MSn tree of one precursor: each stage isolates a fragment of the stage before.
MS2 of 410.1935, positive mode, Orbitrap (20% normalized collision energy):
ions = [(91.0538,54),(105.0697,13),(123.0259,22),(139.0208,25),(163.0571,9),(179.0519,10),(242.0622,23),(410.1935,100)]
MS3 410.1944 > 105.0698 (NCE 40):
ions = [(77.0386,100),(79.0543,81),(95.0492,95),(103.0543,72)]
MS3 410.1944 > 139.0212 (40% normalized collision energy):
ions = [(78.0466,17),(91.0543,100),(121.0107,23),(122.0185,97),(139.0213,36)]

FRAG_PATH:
C20H32N3O2S2+ -(C12H23N3O2S2)-> C8H9+
C20H32N3O2S2+ -(C13H25N3OS)-> C7H7OS+
Q: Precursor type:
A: [M+H]+
Q: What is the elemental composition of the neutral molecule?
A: C20H31N3O2S2
Q: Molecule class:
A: Benzene and substituted derivatives / Benzenesulfonamides
Q: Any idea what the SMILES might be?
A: CCCCCCCCCCCCc1ccc(S(=O)(=O)Nc2nncs2)cc1
